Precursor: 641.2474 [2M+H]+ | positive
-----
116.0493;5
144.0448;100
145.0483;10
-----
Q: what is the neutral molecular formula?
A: C16H20N2O3S
Q: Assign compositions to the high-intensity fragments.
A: 144.0448 C9H6NO+; 116.0493 C8H6N+
Q: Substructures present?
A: amide; sulfone; benzene ring; indole
Q: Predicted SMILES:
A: CN(C(=O)c1cccc2cc[nH]c12)C1CCCC1S(C)(=O)=O
Q: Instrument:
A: Bruker timsTOF Pro 2
Q: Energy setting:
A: 60 eV
Q: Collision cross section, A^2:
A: 232.3
